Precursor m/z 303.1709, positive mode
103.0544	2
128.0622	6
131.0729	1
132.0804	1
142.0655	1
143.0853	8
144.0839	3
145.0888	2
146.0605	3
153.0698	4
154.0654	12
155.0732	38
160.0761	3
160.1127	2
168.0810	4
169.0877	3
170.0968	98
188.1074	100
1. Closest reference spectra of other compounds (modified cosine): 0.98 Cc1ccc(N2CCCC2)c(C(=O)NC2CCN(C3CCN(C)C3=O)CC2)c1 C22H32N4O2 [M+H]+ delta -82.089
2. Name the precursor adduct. [M+H]+
3. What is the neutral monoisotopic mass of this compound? 302.1630
4. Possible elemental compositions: C9H24ClFN6O2 (+1.0 ppm), C17H22N2O3 (+1.9 ppm), C15H27O4P (-3.5 ppm), C11H23N6O2P (+5.3 ppm), C11H24F2N2O5 (-5.6 ppm); 20 CHNOPSFCl formulas within 10 ppm
5. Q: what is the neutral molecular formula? C17H22N2O3
6. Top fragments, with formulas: 188.1074 C12H14NO+; 170.0968 C12H12N+; 155.0732 C11H9N+; 154.0654 C11H8N+; 143.0853 C11H11+
7. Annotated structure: c1(C)ccc(N2CCCC2)c(C(=O)N2CCC(C(=O)O)C2)c1
8. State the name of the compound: 1-[5-methyl-2-(pyrrolidin-1-yl)benzoyl]pyrrolidine-3-carboxylic acid
9. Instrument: Bruker timsTOF Pro 2
10. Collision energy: 40 eV
11. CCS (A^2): 168.5
